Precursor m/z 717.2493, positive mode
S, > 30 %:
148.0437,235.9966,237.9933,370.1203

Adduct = [2M+Na]+
Formula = C17H21N3O3S
Smiles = CNS(=O)(=O)Cc1cccc(CNC(=O)c2cccn2C2CC2)c1
Instrument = Bruker timsTOF Pro 2
Collision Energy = 60 eV
Ccs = 233.5
